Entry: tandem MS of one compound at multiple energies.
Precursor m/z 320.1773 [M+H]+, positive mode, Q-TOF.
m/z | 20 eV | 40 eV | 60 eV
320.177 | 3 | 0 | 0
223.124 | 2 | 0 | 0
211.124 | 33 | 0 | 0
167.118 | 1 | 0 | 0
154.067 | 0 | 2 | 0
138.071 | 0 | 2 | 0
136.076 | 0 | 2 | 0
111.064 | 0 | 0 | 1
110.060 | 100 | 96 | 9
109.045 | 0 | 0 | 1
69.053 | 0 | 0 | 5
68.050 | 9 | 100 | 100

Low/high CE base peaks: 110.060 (C6H8NO+) / 68.050 (C4H6N+).
fragments: 211.124 C11H16FN2O+; 110.060 C6H8NO+; 68.050 C4H6N+
formula: C17H22FN3O2
name: 2-{[(3,5-dimethyl-1,2-oxazol-4-yl)methyl](methyl)amino}-N-(5-fluoro-2-methylphenyl)propanamide
smiles: Cc1ccc(F)cc1NC(=O)C(C)N(C)Cc1c(C)noc1C
